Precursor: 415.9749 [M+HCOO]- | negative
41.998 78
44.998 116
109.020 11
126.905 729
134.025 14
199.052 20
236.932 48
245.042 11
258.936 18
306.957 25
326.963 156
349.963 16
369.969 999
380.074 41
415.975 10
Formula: C9H11FIN3O4
Fragments: 369.969 C9H10FIN3O4-; 326.963 C8H9FIN2O3-; 126.905 I-
Groups: alcohol; pyrimidine
Smiles: Nc1nc(=O)n(C2OC(CO)C(O)C2F)cc1I
Name: Fiacitabine
Instrument: Orbitrap ID-X, MSn scans merged into one pseudo-MS2
Collision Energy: stepped or merged NCE 15/20/40/60
